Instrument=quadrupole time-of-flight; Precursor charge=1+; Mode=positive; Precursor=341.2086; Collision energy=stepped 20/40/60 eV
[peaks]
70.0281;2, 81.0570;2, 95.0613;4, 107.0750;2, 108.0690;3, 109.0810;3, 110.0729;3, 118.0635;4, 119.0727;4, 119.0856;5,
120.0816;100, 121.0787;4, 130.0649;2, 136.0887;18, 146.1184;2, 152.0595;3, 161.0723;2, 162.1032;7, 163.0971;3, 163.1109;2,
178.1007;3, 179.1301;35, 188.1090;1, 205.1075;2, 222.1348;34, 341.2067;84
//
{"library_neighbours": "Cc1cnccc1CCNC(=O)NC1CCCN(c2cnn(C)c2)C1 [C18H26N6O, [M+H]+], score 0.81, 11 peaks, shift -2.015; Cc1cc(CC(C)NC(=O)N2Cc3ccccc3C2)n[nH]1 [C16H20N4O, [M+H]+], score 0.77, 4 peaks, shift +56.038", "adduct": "[M+H]+", "neutral_mass": "340.2012", "formula": "C18H24N6O", "smiles": "Cc1nccc(N2CCN(C(=O)NCCc3ccncc3C)CC2)n1", "name": "N-[2-(3-methylpyridin-4-yl)ethyl]-4-(2-methylpyrimidin-4-yl)piperazine-1-carboxamide"}
